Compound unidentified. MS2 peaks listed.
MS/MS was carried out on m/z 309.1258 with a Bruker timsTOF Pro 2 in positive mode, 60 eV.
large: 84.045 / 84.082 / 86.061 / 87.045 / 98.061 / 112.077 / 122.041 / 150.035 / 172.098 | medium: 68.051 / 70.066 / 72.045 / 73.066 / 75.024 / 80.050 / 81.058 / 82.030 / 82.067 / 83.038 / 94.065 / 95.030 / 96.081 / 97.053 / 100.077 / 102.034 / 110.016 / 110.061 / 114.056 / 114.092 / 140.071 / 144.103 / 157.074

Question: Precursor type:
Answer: [M+H]+
Question: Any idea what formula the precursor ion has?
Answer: C15H18FN2O4+
Question: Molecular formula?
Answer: C15H17FN2O4
Question: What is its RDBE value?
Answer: 8
Question: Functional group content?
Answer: ester, methoxy, tertiary amine, benzene ring, morpholine, aryl fluoride
Question: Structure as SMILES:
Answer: C1C(C(=O)OC)OC(C)CN1Cc1nc2ccc(F)cc2o1
